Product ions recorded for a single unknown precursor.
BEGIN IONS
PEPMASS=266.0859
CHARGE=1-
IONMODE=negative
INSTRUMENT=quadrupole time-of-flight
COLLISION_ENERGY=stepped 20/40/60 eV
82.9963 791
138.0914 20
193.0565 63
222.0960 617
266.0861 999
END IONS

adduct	[M-H]-
precursor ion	C13H16NO3S-
fragments	222.0960 C12H16NOS-, 193.0565 C10H11NOS-, 82.9963 C4H3S-
neutral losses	CO2 (carbon dioxide) to 222.0960
formula	C13H17NO3S
smiles	O=C(O)CCC1CCCCN1C(=O)c1ccsc1
name	3-[1-(thiophene-3-carbonyl)piperidin-2-yl]propanoic acid
